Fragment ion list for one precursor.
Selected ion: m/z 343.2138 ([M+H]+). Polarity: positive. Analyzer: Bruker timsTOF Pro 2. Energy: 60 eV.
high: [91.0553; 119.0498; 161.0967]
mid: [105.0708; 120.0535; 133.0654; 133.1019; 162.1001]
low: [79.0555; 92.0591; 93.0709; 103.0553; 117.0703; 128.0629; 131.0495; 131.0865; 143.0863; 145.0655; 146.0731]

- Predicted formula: C19H26N4O2
- Output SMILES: COC1CC(c2nncn2C)N(Cc2cccc3c2OC(C)(C)C3)C1
